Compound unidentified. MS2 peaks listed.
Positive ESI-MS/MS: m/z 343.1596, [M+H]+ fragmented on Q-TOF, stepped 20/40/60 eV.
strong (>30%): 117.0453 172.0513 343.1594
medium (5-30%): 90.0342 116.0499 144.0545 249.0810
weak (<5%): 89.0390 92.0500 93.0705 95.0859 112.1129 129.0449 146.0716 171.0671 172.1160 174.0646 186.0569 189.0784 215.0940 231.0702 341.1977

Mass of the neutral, [M+H]+ basis: 343.1596 - 1.0073 = 342.1523 Da
Elemental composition C18H22N4OS (+2.6 ppm, RDBE 10), picked from 54 formulas within 10 ppm.
Assign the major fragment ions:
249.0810 C11H13N4OS+, loss of C7H10
231.0702 C11H11N4S+, loss of C7H12O
172.0513 C9H6N3O+, loss of C9H17NS
144.0545 C8H6N3+, loss of C10H17NOS
95.0859 C7H11+, loss of C11H12N4OS
Bond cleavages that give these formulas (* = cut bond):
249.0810 *SCCN(*)C(=O)c1nnc2ccccc2c1N
172.0513 *C(=O)c1nnc2ccccc2c1N
144.0545 *c1nnc2ccccc2c1N
95.0859 *CC1(*)CCCCC1
Identified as 3-{1-thia-4-azaspiro[5.5]undecane-4-carbonyl}cinnolin-4-amine (C18H22N4OS); SMILES: C(=O)(c1nnc2ccccc2c1N)N1CCSC2(CCCCC2)C1
